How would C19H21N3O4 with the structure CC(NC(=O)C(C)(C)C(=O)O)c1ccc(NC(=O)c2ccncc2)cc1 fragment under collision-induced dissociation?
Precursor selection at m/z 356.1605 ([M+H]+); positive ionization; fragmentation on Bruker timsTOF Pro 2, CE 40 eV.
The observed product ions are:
Major [30-100%]	225.103 [C14H13N2O+]	121.066	106.030 [C6H4NO+]
Moderate [5-30%]	78.034 [C5H4N+]
Minor [0-5%]	103.055 [C8H7+]	93.071	105.046 [C6H5N2+]	120.082 [C8H10N+]
CCS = 150.5
